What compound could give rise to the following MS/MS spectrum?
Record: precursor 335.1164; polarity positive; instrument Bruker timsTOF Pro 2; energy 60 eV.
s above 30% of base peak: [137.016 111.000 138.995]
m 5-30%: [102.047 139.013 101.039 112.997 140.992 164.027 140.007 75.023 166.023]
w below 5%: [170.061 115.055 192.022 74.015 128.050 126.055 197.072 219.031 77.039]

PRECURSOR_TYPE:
[M+H]+
Predicted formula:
C17H19ClN2O3
What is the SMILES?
CC1(C)COCCN1C(=O)Cc1coc(-c2ccc(Cl)cc2)n1
